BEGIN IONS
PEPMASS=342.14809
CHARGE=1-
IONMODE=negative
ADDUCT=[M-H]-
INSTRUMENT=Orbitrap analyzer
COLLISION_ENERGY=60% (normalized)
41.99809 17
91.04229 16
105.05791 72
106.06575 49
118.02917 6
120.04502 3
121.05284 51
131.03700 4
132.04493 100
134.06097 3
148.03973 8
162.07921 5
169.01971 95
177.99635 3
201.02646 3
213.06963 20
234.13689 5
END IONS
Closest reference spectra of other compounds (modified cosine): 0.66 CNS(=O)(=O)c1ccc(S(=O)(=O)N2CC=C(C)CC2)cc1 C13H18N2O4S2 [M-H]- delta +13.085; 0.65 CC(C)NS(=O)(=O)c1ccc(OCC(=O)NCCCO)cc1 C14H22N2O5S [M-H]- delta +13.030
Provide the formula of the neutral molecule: C15H25N3O4S
For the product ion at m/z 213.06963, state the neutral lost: C6H11NO2
Substructures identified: methoxy; sulfonamide; urea; benzene ring
In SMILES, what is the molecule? C(CCN(C)C(=O)Nc1ccc(S(=O)(=O)N(C)C)c(C)c1)OC
